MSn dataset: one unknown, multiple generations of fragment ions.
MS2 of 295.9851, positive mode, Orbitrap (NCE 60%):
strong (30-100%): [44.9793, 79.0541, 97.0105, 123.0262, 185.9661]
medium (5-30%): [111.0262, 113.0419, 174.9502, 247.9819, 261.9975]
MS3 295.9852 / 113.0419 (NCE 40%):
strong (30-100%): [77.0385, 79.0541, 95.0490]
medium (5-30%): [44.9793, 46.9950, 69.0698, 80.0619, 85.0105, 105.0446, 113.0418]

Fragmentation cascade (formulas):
C11H11BrN3S+, minus C5H2BrN3 gives C6H9S+
- which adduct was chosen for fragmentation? [M+H-H2O]+
- Predicted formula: C11H12BrN3OS
- Suggested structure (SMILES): Cc1ccsc1C(O)CNc1ncc(Br)cn1
